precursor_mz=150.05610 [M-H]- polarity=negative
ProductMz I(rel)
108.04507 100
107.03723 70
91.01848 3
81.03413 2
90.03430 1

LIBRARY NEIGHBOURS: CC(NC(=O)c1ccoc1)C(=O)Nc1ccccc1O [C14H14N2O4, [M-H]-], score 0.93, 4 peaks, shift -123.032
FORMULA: C8H9NO2
FRAGMENTS: 108.04507 C6H6NO-, 107.03723 C6H5NO-, 91.01848 C6H3O-
NEUTRAL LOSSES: C2H2O (ketene) to 108.04507
CLASS: Benzenoids > Benzene and substituted derivatives > Anilides
NP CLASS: Alkaloids / Anthranilic acid alkaloids
SMILES: C(C)(=O)Nc1ccccc1O
NAME: 2-Acetamidophenol
REPORTED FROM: Streptomyces xanthophaeus, Huperzia serrata
INSTRUMENT: Orbitrap ID-X
COLLISION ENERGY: 60% (normalized)
